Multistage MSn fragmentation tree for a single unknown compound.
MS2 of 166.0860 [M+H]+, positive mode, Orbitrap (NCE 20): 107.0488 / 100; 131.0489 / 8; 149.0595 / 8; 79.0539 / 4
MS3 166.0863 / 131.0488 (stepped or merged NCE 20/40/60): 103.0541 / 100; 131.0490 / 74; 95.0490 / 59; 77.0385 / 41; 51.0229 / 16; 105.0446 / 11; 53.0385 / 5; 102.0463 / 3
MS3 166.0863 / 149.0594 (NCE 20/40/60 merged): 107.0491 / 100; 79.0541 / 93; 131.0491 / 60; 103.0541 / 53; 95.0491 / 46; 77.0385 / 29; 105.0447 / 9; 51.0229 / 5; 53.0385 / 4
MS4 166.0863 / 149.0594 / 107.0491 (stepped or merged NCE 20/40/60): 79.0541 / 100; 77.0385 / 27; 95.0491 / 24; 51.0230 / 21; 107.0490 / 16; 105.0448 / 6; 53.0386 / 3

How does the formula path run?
C9H12NO2+, minus H5NO gives C9H7O+
C9H12NO2+, minus H3N gives C9H9O2+, minus C2H2O gives C7H7O+
formula: C9H11NO2
class: Carboxylic acids and derivatives
name: (s)-3-amino-3-phenylpropionic acid
smiles: NC(CC(=O)O)c1ccccc1
